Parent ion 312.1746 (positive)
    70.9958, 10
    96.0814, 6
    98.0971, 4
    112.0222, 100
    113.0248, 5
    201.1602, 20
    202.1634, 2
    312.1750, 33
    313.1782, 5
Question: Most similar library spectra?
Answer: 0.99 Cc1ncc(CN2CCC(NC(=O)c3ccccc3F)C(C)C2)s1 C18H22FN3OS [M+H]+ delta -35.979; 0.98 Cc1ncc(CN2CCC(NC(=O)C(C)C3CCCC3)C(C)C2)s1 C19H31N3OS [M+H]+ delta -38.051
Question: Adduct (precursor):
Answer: [M+H]+
Question: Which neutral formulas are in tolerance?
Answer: C23H21N (-0.2 ppm), C15H22F5N (+0.3 ppm), C15H25N3O2S (+1.8 ppm), C16H26NO3P (+7.4 ppm); 25 CHNOPSFCl formulas within 10 ppm
Question: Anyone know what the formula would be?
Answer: C15H25N3O2S
Question: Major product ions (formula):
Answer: 201.1602 C10H21N2O2+, 112.0222 C5H6NS+, 98.0971 C6H12N+, 96.0814 C6H10N+
Question: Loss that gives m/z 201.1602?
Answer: C5H5NS
Question: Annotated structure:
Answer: CCOCC(=O)NC1CCN(Cc2cnc(C)s2)CC1C
Question: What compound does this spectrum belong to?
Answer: 2-ethoxy-N-{3-methyl-1-[(2-methyl-1,3-thiazol-5-yl)methyl]piperidin-4-yl}acetamide
Question: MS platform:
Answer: Bruker timsTOF Pro 2
Question: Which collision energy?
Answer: stepped 20/40/60 eV
Question: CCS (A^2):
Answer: 180.0
